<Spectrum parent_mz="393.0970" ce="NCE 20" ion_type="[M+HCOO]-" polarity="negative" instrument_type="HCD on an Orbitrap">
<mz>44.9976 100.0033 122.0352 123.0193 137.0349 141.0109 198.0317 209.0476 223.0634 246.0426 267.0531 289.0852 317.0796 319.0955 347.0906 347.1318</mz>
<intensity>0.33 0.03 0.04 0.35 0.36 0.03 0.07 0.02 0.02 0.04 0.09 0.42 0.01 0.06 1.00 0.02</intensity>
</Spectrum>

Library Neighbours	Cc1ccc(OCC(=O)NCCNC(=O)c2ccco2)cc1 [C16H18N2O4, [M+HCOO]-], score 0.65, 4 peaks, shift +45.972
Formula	C16H17ClN4O3
Precursor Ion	C17H18ClN4O5-
Groups	amide; benzene ring; aryl chloride
Smiles	Cc1cc(OCC(=O)NCCNC(=O)c2cnccn2)ccc1Cl
